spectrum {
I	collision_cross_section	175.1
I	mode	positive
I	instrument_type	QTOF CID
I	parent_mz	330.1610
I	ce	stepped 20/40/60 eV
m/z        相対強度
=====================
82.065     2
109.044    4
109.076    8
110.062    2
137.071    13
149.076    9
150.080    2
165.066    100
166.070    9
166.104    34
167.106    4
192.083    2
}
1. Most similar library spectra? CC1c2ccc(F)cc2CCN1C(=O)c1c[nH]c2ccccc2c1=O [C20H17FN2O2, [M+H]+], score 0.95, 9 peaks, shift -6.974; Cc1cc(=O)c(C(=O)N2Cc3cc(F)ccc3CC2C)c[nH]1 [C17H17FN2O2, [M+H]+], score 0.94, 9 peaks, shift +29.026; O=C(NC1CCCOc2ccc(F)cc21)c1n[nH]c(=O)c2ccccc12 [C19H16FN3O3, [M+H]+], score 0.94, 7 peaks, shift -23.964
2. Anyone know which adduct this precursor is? [M+H]+
3. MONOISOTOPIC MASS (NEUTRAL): 329.1540
4. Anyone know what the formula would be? C18H20FN3O2
5. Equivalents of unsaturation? 10
6. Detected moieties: urea, benzene ring, pyridine, aryl fluoride
7. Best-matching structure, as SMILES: Cc1ccn(C)c(=O)c1NC(=O)N1CCc2cccc(F)c2C1C
